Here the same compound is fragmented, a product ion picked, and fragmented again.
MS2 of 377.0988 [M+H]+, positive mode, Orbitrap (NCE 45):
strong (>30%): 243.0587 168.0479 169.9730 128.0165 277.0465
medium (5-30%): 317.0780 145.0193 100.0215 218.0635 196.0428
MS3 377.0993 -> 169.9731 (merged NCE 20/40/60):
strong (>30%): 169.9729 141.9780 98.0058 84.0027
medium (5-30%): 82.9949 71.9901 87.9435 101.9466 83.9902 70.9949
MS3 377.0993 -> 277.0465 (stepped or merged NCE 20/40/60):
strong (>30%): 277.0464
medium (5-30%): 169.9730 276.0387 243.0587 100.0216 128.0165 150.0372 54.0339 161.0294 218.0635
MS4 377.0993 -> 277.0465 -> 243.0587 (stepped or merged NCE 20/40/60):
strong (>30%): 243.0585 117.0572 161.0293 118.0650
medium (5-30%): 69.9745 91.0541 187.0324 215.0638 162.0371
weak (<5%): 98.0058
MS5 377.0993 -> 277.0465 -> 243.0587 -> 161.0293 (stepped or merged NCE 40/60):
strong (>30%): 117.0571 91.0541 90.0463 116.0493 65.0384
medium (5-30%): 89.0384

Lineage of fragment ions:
C18H21N2O3S2+ -(C12H17NO2)-> C6H4NOS2+
C18H21N2O3S2+ -(C5H8O2)-> C13H13N2OS2+ -(H2S)-> C13H11N2OS+
Formula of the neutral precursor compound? C18H20N2O3S2
Structure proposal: CCC(Sc1nc2c(c(=O)n1-c1ccc(C)cc1)SCC2)C(=O)OC
